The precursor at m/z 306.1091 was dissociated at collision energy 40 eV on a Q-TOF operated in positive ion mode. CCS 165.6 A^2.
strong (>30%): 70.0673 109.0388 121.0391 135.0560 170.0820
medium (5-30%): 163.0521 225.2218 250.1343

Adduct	[M+H]+
Candidate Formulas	C10H11F4N7 (+2.0 ppm), C14H15N3O5 (+2.1 ppm), C6H18Cl2FN9 (-9.2 ppm), C9H13F2N7O3 (-9.7 ppm); 44 CHNOPSFCl formulas within 10 ppm
Formula	C14H15N3O5
Fragments	170.0820 C8H12NO3+; 163.0521 C8H7N2O2+; 135.0560 C7H7N2O+; 121.0391 C6H5N2O+; 109.0388 C5H5N2O+
Smiles	O=C(O)C1CCCN1C(=O)CCc1nc(-c2ccoc2)no1
Name	(2R)-1-{3-[3-(furan-3-yl)-1,2,4-oxadiazol-5-yl]propanoyl}pyrrolidine-2-carboxylic acid
